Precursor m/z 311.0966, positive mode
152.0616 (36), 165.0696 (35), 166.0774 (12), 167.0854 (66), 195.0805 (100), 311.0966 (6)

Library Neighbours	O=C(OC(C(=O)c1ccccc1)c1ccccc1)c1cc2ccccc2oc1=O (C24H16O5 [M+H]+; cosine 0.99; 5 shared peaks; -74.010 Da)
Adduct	[M+H]+
Formula	C16H14N4OS
Smiles	Cn1nnnc1SC(C(=O)c1ccccc1)c1ccccc1
Instrument	Orbitrap ID-X
Collision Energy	merged NCE 15/20/60
